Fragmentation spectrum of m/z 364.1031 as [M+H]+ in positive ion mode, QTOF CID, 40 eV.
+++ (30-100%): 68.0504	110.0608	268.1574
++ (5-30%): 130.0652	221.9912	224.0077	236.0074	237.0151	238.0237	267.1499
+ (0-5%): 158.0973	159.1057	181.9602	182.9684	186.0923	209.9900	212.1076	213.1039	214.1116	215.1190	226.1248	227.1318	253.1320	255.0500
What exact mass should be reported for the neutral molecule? 363.0946
Which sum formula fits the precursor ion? C17H23BrN3O+
Peak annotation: 268.1574 C17H20N2O+, 238.0237 C11H13BrN+, 237.0151 C11H12BrN+, 110.0608 C6H8NO+, 68.0504 C4H6N+
m/z 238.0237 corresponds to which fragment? C11H13BrN+
To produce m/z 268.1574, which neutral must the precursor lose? BrH3N
Predicted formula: C17H22BrN3O
What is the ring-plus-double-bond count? 8
Contained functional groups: secondary amine; aniline nitrogen; benzene ring; pyrrolidine; aryl bromide
Best-matching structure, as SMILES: Cc1noc(C)c1CNCC1CCN(c2ccc(Br)cc2)C1
